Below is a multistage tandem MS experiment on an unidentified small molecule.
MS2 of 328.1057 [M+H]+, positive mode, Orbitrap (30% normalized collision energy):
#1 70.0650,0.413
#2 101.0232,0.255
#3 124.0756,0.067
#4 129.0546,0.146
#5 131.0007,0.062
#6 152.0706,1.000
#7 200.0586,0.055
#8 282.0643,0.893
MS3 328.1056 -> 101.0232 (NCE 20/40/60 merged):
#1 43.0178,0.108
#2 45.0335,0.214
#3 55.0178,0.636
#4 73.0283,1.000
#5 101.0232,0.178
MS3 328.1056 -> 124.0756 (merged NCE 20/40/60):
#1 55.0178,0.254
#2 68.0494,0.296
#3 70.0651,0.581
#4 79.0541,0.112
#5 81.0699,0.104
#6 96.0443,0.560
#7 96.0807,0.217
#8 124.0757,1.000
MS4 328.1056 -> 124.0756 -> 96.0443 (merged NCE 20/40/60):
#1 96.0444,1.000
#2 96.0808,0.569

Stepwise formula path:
C14H19ClN3O4+ -(C10H14ClN3O)-> C4H5O3+
C14H19ClN3O4+ -(C7H9ClN2O3)-> C7H10NO+ -(C2H4)-> C5H6NO+
What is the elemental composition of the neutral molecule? C14H18ClN3O4
Structure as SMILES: CCOC(=O)CCC(=O)N1CCC(Oc2ncc(Cl)cn2)C1
